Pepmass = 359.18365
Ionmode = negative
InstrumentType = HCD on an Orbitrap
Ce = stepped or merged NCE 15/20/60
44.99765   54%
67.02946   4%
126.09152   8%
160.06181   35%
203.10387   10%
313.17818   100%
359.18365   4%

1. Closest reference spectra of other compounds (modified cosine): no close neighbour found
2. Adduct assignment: [M+HCOO]-
3. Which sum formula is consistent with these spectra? C16H22N6O
4. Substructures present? amide; pyrazole
5. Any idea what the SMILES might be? O=C(NCCNc1ccc(-n2cccn2)nn1)C1CCCCC1
6. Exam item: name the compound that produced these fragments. N-(2-((6-(1H-pyrazol-1-yl)pyridazin-3-yl)amino)ethyl)cyclohexanecarboxamide
